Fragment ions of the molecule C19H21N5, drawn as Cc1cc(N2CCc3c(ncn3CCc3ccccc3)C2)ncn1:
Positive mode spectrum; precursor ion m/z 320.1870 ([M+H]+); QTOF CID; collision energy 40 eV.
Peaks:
77.039 <3>, 79.055 <3>, 95.061 <7>, 103.054 <2>, 105.071 <48>, 122.072 <100>
199.124 <28>, 211.124 <4>
CCS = 176.1
